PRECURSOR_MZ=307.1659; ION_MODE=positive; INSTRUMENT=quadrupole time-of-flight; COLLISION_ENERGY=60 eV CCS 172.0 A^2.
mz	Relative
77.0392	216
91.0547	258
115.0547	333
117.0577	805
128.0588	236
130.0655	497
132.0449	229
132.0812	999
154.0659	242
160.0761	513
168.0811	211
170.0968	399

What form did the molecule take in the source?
[M+H]+
Top-ranked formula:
C16H22N2O4
Functional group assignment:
carboxylic acid; amide; alcohol; aniline nitrogen; benzene ring; piperidine
Predicted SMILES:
CC(O)(CNC(=O)c1ccccc1N1CCCCC1)C(=O)O
